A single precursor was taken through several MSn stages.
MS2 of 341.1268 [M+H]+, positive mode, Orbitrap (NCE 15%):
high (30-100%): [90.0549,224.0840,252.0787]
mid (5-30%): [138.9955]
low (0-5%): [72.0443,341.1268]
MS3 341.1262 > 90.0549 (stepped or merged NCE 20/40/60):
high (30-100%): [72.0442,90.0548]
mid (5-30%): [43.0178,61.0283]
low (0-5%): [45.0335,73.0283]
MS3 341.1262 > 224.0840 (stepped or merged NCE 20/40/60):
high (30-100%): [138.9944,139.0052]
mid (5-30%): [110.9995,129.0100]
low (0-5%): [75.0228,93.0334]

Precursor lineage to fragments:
C16H22ClN2O4+ -(C13H14ClNO2)-> C3H8NO2+
C16H22ClN2O4+ -(C4H7NO3)-> C12H15ClNO+
Question: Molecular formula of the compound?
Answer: C16H21ClN2O4
Question: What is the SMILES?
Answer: C(CC(C)C)(NC(=O)c1ccc(Cl)cc1)C(=O)NCCC(=O)O
